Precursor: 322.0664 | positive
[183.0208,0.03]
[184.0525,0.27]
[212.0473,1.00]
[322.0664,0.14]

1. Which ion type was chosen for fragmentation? [M+H]+
2. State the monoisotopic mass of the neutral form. 321.0590
3. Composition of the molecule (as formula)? C16H16ClNO2S
4. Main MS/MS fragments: 212.0473 C10H11ClNO2+; 184.0525 C9H11ClNO+
5. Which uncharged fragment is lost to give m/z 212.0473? C6H6S
6. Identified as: clopidogrel
7. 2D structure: COC(=O)C(c1ccccc1Cl)N1CCc2sccc2C1
8. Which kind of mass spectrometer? Orbitrap ID-X
9. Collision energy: 20% (normalized)
